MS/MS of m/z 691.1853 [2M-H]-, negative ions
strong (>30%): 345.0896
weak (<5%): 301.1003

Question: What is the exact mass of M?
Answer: 346.0965
Question: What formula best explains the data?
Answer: C17H15FN2O5
Question: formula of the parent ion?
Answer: C34H29F2N4O10-
Question: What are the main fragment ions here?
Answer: 345.0896 C17H14FN2O5-
Question: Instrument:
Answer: Bruker timsTOF Pro 2
Question: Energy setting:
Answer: 20 eV
Question: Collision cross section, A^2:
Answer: 244.0
